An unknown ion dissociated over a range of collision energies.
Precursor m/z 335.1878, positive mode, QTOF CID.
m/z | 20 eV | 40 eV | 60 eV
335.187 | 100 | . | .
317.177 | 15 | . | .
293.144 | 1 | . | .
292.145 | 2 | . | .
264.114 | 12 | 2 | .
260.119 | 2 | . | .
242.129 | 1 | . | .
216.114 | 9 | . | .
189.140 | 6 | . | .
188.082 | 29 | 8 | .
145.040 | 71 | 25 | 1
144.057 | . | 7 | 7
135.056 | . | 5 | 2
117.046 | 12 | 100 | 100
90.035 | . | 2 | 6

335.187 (C20H23N4O+) is most intense at low collision energy but is overtaken by 117.046 (C7H5N2+) at high collision energy.
Give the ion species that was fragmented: [M+H]+. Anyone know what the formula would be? C20H22N4O. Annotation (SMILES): CCC1CN(c2ccccc2)CCN1C(=O)c1ccc2cc[nH]c2n1.
